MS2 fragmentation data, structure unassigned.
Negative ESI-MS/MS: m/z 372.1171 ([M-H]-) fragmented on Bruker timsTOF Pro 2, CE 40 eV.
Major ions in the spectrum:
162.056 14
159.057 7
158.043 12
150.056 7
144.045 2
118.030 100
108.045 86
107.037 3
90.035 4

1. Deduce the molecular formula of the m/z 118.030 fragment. C7H4NO-
2. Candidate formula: C19H17F2N3O3
3. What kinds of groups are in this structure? amide, benzene ring
4. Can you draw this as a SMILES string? c1ccc(OC(F)F)c(NC(=O)CCCc2nc(-c3ccccc3)no2)c1
